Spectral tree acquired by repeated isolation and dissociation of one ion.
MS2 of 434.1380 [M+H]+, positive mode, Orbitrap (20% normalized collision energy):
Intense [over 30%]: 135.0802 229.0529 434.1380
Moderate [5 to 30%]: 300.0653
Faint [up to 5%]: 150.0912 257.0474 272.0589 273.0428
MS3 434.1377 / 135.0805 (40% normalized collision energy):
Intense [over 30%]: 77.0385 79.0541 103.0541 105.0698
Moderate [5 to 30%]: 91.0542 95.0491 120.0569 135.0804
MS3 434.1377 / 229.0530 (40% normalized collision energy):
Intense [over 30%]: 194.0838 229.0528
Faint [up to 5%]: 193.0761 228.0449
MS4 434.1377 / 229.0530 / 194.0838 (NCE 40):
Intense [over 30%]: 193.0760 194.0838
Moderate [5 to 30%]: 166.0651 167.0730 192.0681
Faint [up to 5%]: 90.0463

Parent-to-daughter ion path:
C23H21ClN5O2+, minus C14H10ClN5O gives C9H11O+
Molecular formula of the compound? C23H20ClN5O2. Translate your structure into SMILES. COc1ccc(C(C)NC(=O)c2nnn(-c3ccc(Cl)cc3)c2-c2cccnc2)cc1.
